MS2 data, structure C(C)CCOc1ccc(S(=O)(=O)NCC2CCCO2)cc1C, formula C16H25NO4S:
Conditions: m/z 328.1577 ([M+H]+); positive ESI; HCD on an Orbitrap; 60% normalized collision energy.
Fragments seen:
strong (>30%): 56.0492 [C3H6N+] 57.0695 [C4H9+] 79.0538 [C6H7+] 84.0803 [C5H10N+] 95.0487 123.0436
medium (5-30%): 55.0539 [C4H7+] 67.0538 [C5H7+] 77.0382 [C6H5+] 91.0538 [C7H7+] 93.0695 [C7H9+] 107.0487 [C7H7O+] 109.0644 [C7H9O+] 121.0643 [C8H9O+] 125.0592 171.0104 [C7H7O3S+] 181.1217
